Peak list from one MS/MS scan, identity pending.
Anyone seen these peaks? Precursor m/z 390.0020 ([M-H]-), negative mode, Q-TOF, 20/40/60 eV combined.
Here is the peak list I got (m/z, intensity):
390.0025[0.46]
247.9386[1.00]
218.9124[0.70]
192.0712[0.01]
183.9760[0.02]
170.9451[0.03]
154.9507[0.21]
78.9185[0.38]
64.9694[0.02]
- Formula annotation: C14H18BrNO5S
- Detected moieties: carboxylic acid, sulfonamide, benzene ring, aryl bromide
- What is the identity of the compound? 3-bromo-4-{methyl[(oxan-3-yl)methyl]sulfamoyl}benzoic acid
- Can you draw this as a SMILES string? CN(CC1CCCOC1)S(=O)(=O)c1ccc(C(=O)O)cc1Br
